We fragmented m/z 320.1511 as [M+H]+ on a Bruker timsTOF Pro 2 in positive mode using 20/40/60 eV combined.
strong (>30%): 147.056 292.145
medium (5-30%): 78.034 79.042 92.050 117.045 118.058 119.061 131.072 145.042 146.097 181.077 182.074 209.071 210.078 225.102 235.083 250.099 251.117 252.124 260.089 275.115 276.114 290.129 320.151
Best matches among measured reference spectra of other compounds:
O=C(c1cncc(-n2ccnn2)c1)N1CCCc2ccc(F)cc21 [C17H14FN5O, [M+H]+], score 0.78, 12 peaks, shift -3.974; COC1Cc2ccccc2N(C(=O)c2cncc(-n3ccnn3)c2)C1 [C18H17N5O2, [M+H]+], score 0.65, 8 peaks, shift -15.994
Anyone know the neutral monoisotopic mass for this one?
319.1433
Which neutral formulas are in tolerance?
C18H17N5O (+1.6 ppm), C14H25NO5S (-4.8 ppm), C15H21N5OS (-9.0 ppm); 35 CHNOPSFCl formulas within 10 ppm
Give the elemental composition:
C18H17N5O
Q: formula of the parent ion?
C18H18N5O+
What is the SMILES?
n1(-c2cncc(C(=O)N3CC(C)Cc4ccccc43)c2)ccnn1
